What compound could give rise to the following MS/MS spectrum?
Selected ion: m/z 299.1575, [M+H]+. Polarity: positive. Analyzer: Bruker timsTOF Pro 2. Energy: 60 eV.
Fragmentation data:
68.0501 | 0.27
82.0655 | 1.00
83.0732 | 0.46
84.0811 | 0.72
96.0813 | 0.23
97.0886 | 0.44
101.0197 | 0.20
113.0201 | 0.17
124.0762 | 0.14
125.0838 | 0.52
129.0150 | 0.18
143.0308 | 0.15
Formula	C15H20F2N2O2
Smiles	NCC1CCCN1C(=O)CCCOc1ccc(F)cc1F
Name	1-[2-(aminomethyl)pyrrolidin-1-yl]-4-(2,4-difluorophenoxy)butan-1-one
